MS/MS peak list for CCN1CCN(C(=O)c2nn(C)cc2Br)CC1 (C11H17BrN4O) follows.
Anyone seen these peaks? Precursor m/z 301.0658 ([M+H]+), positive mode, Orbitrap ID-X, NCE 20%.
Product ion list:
strong (>30%): 301.0657 [C11H18BrN4O+] 258.0233 [C9H13BrN3O+]
medium (5-30%): 186.9501 [C5H4BrN2O+] 229.9921 [C7H9BrN3O+]
weak (<5%): 256.0077 [C9H11BrN3O+] 113.1069 [C6H13N2+]
